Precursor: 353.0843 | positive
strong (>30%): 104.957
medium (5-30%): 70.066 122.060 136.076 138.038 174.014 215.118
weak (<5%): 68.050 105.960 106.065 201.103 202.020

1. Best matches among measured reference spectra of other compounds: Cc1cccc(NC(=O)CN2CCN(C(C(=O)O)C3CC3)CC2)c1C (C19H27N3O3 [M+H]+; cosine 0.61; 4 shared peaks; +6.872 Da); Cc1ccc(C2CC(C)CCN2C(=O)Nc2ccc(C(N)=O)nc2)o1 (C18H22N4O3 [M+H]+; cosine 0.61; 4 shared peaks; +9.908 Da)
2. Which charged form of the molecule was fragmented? [M+H]+
3. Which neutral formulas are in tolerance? C12H12N6O7 (+0.8 ppm), C8H16F4N6OS2 (+2.0 ppm), C9H16ClF3N4O5 (+2.5 ppm), C15H17ClN4O2S (+2.7 ppm), C22H18Cl2 (-4.4 ppm); 129 CHNOPSFCl formulas within 10 ppm
4. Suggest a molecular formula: C15H17ClN4O2S
5. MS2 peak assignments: 215.118 C13H15N2O+, 136.076 C8H10NO+, 70.066 C4H8N+
6. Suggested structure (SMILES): COc1ccc(NC(=O)C2CCCN2Cc2nnsc2Cl)cc1
7. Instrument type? Bruker timsTOF Pro 2
8. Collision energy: 40 eV
9. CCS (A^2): 176.9
